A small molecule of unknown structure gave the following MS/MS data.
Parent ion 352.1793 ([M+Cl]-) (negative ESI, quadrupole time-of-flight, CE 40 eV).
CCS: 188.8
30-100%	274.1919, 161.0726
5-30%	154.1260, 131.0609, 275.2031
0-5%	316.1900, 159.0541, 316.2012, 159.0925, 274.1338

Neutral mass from [M+Cl]-: 352.1793 - 34.9694 = 317.2099 Da.
11 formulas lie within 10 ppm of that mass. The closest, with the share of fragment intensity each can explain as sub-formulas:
C13H28ClN7 +1.3 ppm, 78%
C18H27N3O2 -1.4 ppm, 87%
C11H27N9S -3.5 ppm, 78%
C16H32NO3P -6.6 ppm, 80%
C14H23N9 +7.1 ppm, 83%
Formula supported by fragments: C18H27N3O2, -1.4 ppm, RDBE 7.
Going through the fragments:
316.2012 C18H26N3O2-, loss of hydrogen chloride (ClH)
274.1919 C16H24N3O-, loss of C2H3ClO
161.0726 C9H9N2O-, loss of C9H18ClNO
159.0925 C10H11N2-, loss of C8H16ClNO2
131.0609 C8H7N2-, loss of C10H20ClNO2
Interpreted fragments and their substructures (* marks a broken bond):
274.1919 *Nc1ccc(C)cc1NCC(=O)NC1CCC(C)CC1
161.0726 *Nc1cc(C)ccc1NC(C)=O
131.0609 *CNc1cc(C)ccc1N*
In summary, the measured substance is CC(=O)Nc1ccc(C)cc1NCC(=O)NC1CCC(C)CC1, of composition C18H27N3O2.
